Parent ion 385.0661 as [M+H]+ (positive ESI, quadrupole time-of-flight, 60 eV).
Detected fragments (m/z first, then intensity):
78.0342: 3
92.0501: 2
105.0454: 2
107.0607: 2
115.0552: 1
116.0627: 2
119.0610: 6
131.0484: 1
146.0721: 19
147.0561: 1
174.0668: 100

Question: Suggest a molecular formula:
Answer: C18H17BrN4O
Question: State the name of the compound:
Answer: N-[(1R,2S)-2-(4-bromophenyl)cyclopropyl]-5,7-dimethylpyrazolo[1,5-a]pyrimidine-3-carboxamide
Question: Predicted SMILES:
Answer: Cc1cc(C)n2ncc(C(=O)NC3CC3c3ccc(Br)cc3)c2n1
